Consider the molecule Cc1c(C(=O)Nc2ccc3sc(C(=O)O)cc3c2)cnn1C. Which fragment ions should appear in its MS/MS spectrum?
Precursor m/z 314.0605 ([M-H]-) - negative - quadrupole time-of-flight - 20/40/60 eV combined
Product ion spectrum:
81.046;20 "C4H5N2-"
147.015;278 "C8H5NS-"
148.023;240 "C8H6NS-"
174.002;42 "C9H4NOS-"
174.039;38
270.070;999 "C14H12N3OS-"
CCS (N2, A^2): 275.4
